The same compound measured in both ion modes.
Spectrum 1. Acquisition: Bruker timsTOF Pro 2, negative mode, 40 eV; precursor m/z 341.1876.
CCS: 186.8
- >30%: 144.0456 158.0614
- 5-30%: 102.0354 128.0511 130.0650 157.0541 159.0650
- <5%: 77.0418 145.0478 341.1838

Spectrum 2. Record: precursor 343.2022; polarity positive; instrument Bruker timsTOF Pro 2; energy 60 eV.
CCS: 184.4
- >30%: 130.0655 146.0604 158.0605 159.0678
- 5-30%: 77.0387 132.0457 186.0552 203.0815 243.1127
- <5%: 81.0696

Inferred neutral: 342.1949 from 341.1876 as [M-H]-; 342.1949 from 343.2022 as [M+H]+
1. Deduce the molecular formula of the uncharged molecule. C20H26N2O3
2. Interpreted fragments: from the [M+H]+ precursor, 186.0552 C11H8NO2+; 159.0678 C10H9NO+; 158.0605 C10H8NO+; 146.0604 C9H8NO+; 130.0655 C9H8N+
3. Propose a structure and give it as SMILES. c1cc(=O)c2ccccc2n1CC(=O)NCC1CCOC1C(C)(C)C
